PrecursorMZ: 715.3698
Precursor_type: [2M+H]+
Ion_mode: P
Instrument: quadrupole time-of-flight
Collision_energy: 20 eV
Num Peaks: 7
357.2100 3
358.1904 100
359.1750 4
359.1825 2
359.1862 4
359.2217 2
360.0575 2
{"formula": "C18H23N5O3"}
